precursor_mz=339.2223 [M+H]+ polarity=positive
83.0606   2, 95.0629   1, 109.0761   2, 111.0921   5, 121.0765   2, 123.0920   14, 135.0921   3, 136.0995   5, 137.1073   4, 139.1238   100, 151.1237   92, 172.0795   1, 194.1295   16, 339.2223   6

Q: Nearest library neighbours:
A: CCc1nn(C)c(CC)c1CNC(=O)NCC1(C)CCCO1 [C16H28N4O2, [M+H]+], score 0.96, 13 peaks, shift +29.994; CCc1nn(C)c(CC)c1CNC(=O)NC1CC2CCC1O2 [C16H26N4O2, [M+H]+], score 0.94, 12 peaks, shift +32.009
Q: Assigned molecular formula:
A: C17H30N4OS
Q: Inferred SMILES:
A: CCSC1CCC(NC(=O)NCc2c(CC)nn(C)c2CC)C1
Q: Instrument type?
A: Bruker timsTOF Pro 2
Q: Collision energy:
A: stepped 20/40/60 eV
Q: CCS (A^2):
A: 190.0
